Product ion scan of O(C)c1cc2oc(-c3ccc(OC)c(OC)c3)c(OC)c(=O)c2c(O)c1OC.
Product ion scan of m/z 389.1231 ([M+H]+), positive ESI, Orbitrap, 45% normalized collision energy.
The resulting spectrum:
297.0757  122 [C17H13O5+]
313.0709  516 [C17H13O6+]
325.0708  328 [C18H13O6+]
328.0942  137 [C18H16O6+]
331.0812  999 [C17H15O7+]
341.0655  258 [C18H13O7+]
355.0809  152 [C19H15O7+]
356.0890  562 [C19H16O7+]
359.0761  587 [C18H15O8+]
373.0919  629 [C19H17O8+]
374.0995  118 [C19H18O8+]
389.1234  333 [C20H21O8+]
